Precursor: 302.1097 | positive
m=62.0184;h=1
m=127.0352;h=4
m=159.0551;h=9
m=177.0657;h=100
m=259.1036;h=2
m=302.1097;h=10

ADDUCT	[M+H]+
NEUTRAL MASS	301.1027
FORMULA	C16H13F2N3O
PRECURSOR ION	C16H14F2N3O+
FRAGMENTS	159.0551 C9H7N2O+, 127.0352 C7H5F2+
GROUPS	amide, benzene ring, pyridine, imidazole, aryl fluoride
SMILES	Cc1cccn2cc(C(=O)NCc3cc(F)cc(F)c3)nc12
NAME	N-[(3,5-DIFLUOROPHENYL)METHYL]-8-METHYLIMIDAZO[1,2-A]PYRIDINE-2-CARBOXAMIDE
INSTRUMENT	Orbitrap ID-X
COLLISION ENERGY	NCE 30%
